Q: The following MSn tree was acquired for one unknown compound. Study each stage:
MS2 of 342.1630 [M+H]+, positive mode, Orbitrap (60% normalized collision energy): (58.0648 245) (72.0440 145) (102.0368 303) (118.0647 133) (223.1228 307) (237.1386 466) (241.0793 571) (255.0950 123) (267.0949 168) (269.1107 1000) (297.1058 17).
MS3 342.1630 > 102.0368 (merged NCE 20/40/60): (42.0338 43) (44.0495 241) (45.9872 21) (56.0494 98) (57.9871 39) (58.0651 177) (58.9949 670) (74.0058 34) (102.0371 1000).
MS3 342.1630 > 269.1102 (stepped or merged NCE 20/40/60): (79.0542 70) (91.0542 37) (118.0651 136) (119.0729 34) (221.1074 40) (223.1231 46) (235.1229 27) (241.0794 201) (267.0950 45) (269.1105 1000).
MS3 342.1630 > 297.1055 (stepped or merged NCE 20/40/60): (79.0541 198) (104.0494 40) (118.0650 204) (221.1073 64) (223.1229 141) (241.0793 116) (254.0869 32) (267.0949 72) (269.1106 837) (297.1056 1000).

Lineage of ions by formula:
C19H24N3OS+ -(C15H16N2O)-> C4H8NS+
C19H24N3OS+ -(C3H7NO)-> C16H17N2S+
C19H24N3OS+ -(C2H7N)-> C17H17N2OS+
{"formula": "C19H23N3OS", "smiles": "Cc1cccc(-c2nc3c(c(SCC(=O)N(C)C)n2)CCCC3)c1"}
